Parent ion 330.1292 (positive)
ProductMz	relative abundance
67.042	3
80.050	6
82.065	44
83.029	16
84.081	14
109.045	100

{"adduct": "[M+H]+", "formula": "C14H20FN3O3S", "precursor_ion": "C14H21FN3O3S+", "diagnostic_ions": "109.045 = fluorobenzyl, 84.081 = tetrahydropyridinium (piperidine type)", "smiles": "CN(Cc1cccc(F)c1)C(=O)C1CCN(S(N)(=O)=O)CC1", "instrument": "Bruker timsTOF Pro 2", "collision_energy": "60 eV", "ccs": "174.3"}
